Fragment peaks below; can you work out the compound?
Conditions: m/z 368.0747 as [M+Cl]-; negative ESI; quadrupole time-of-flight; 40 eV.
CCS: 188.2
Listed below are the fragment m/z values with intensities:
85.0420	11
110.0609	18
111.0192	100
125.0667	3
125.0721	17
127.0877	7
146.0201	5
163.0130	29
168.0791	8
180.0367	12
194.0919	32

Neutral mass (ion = [M+Cl]-): 368.0747 - 34.9694 = 333.1053 Da.
formula_candidates=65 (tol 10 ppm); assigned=C12H14F3N5O3; error=+1.3 ppm; rdbe=7
Taking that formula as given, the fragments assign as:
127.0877 C6H11N2O-, loss of C6H3ClF3N3O2
125.0721 C6H9N2O-, loss of C6H5ClF3N3O2
111.0192 C4H3N2O2-, loss of C8H11ClF3N3O
110.0609 C6H8NO-, loss of C6H6ClF3N4O2
85.0420 C3H5N2O-, loss of C9H9ClF3N3O2
These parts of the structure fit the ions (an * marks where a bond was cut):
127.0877 *Nc1cc(C(C)C)on1
125.0721 *Nc1cc(C(C)C)on1
111.0192 *C(=O)Nc1cc(*)on1
110.0609 *c1cc(C(C)C)on1
Pretty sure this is CC(C)c1cc(NC(=O)NC(C)c2nc(C(F)(F)F)no2)no1 - formula checks out as C12H14F3N5O3.
